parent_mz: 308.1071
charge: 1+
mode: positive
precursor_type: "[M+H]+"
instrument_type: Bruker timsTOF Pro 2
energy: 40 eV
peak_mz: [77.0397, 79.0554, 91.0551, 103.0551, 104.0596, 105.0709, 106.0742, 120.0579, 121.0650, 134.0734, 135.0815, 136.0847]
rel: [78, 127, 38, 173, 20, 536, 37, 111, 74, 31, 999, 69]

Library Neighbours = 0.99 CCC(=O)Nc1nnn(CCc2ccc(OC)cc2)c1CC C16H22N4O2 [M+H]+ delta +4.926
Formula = C14H17N3O3S
Fragments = 135.0815 C9H11O+, 105.0709 C8H9+, 103.0551 C8H7+, 79.0554 C6H7+, 77.0397 C6H5+
Smiles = S(=O)(=O)(CCc1ccc(OC)cc1)c1nncn1C1CC1
Name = 4-cyclopropyl-3-[2-(4-methoxyphenyl)ethanesulfonyl]-4H-1,2,4-triazole
